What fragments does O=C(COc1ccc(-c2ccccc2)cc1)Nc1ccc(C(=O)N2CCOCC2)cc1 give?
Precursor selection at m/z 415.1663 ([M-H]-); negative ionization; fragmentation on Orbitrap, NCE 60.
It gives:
357.1598:13 206.0813:10 169.0650:100
